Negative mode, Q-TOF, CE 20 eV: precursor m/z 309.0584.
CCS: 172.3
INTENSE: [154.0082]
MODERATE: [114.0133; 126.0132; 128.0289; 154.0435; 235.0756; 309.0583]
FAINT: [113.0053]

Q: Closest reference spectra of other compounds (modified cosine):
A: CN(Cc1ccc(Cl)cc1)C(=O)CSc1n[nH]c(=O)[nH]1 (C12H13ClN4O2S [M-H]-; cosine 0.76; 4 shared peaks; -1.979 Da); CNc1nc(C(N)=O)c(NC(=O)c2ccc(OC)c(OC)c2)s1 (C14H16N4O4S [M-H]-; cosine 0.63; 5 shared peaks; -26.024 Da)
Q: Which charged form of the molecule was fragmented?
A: [M-H]-
Q: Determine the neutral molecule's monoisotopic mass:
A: 310.0655
Q: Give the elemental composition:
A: C13H15ClN4OS
Q: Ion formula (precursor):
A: C13H14ClN4OS-
Q: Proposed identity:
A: N-(2-chloro-4,6-dimethylphenyl)-2-[(5-methyl-4H-1,2,4-triazol-3-yl)sulfanyl]acetamide
Q: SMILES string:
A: Cc1cc(C)c(NC(=O)CSc2nnc(C)[nH]2)c(Cl)c1
